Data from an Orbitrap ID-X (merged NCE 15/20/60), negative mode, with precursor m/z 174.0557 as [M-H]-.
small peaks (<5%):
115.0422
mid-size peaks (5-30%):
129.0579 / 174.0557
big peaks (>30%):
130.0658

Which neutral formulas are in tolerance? C10H9NO2 (-2.0 ppm), C5H10ClN5 (+2.9 ppm)
State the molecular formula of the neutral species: C10H9NO2
Best-matching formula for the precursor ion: C10H8NO2-
Fragment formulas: 130.0658 C9H8N-; 129.0579 C9H7N-
Neutral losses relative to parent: CO2 (carbon dioxide) to 130.0658
Which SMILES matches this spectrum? Cc1cccc2[nH]cc(C(=O)O)c12
